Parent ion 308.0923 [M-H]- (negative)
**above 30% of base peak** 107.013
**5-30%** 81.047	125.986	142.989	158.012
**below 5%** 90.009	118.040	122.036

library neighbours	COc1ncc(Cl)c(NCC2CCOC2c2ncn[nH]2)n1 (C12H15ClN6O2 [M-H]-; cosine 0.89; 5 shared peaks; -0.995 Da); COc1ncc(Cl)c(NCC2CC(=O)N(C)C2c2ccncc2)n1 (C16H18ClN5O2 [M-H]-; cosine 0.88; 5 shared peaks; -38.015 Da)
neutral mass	309.0993
candidate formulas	C16H17F2NOS (-1.0 ppm), C13H16ClN5O2 (+1.0 ppm), C9H17FN5O4P (-2.1 ppm), C12H20ClNO6 (+5.4 ppm), C10H20ClN5O2S (-9.9 ppm); 49 CHNOPSFCl formulas within 10 ppm
formula	C13H16ClN5O2
precursor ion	C13H15ClN5O2-
fragments	158.012 C5H5ClN3O-; 125.986 C4HClN3-; 122.036 C5H4N3O-; 90.009 C4N3-; 81.047 C4H5N2-
groups	methoxy; pyrazole; pyrimidine; aryl chloride
smiles	C1COC(c2ccnn2C)C1Nc1nc(OC)ncc1Cl
instrument	Bruker timsTOF Pro 2
collision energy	60 eV
ccs	168.4
